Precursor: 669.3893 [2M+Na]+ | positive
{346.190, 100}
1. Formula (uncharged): C20H25N3O
2. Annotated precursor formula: C40H50N6NaO2+
3. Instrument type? Bruker timsTOF Pro 2
4. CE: 40 eV
5. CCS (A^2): 274.2
